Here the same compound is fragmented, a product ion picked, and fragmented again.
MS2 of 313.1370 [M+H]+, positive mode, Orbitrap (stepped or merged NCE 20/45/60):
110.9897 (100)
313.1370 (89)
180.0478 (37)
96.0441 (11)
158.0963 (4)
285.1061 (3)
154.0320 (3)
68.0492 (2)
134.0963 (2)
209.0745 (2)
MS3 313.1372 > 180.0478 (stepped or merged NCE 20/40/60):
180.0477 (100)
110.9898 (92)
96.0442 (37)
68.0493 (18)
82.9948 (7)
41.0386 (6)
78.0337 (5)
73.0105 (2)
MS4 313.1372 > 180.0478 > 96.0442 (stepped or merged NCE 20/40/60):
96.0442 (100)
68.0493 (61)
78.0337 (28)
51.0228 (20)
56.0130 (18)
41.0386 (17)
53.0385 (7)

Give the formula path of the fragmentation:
C18H21N2OS+ -(C9H11N)-> C9H10NOS+ -(C4H4S)-> C5H6NO+
formula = C18H20N2OS
smiles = O=C(c1ccsc1)N1CCC(N2CCc3ccccc3C2)C1
